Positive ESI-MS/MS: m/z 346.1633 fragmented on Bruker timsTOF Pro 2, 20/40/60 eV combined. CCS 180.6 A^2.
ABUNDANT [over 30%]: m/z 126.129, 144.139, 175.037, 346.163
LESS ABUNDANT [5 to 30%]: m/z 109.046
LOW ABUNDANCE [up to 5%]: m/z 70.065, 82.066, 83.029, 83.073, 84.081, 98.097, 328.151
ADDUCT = [M+H]+
FORMULA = C17H22F3NO3
SMILES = CCCC1(CO)CCN(C(=O)Cc2cccc(OC(F)(F)F)c2)C1
